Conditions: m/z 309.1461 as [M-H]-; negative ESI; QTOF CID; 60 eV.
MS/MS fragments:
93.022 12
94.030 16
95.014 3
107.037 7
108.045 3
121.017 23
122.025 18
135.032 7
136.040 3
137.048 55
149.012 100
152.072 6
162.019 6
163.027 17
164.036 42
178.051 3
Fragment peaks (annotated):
164.036 C8H6NO3-; 163.027 C8H5NO3-; 137.048 C7H7NO2-; 122.025 C6H4NO2-; 94.030 C5H4NO-
What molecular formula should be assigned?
C15H22N2O5
Putative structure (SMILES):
CCC(C(=O)O)N(C)CC(=O)Nc1cc(OC)cc(OC)c1
Which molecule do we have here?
2-({[(3,5-dimethoxyphenyl)carbamoyl]methyl}(methyl)amino)butanoic acid
